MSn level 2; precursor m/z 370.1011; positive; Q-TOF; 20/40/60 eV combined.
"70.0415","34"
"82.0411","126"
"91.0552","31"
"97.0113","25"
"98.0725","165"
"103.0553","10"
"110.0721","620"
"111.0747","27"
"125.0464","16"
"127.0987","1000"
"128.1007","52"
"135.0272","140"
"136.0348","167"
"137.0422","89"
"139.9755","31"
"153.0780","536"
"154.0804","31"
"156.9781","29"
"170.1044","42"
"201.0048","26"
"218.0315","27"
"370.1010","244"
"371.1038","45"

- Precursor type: [M+H]+
- Molecular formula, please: C14H19N5O3S2
- Formula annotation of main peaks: 153.0780 C6H9N4O+, 137.0422 C8H9S+, 136.0348 C8H8S+, 135.0272 C8H7S+, 127.0987 C5H11N4+, 110.0721 C5H8N3+, 98.0725 C4H8N3+, 82.0411 C3H4N3+
- Write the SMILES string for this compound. c1nc(CNC(=O)NC2CC(C)S(=O)(=O)c3sccc32)n(CC)n1
